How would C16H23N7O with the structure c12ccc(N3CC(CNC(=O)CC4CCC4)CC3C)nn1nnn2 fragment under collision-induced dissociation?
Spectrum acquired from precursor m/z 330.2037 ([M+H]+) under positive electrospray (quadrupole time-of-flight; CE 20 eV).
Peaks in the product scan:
84.081(0.02);
96.081(0.03);
98.097(0.02);
134.097(0.11);
149.108(0.04);
161.108(0.53);
178.135(0.16);
189.114(0.03);
194.155(0.10);
209.166(0.06);
247.181(0.03);
274.192(0.65);
330.204(1.00)
Ion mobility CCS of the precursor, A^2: 182.2
